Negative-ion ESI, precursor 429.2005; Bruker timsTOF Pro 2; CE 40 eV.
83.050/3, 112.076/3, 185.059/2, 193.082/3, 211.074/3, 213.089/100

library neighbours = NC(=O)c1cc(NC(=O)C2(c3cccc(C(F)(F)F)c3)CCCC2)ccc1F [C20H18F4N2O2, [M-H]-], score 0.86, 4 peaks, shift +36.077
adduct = [M+HCOO]-
formula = C20H27F3N2O2
fragments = 213.089 C12H12F3-, 193.082 C12H11F2-
name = 3-(hydroxymethyl)-N-({1-[3-(trifluoromethyl)phenyl]cyclopentyl}methyl)piperidine-1-carboxamide
smiles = O=C(NCC1(c2cccc(C(F)(F)F)c2)CCCC1)N1CCCC(CO)C1
